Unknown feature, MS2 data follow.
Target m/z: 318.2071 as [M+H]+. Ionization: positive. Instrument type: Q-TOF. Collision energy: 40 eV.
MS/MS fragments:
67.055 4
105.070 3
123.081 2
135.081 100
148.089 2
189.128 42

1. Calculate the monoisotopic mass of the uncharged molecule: 317.1991
2. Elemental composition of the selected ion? C19H28NO3+
3. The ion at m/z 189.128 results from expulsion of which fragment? C6H11NO2
4. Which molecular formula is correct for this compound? C19H27NO3
5. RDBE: 7
6. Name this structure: 1-(3-methoxy-4-methylphenyl)-N-(oxan-4-yl)cyclopentane-1-carboxamide
7. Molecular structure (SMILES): COc1cc(C2(C(=O)NC3CCOCC3)CCCC2)ccc1C
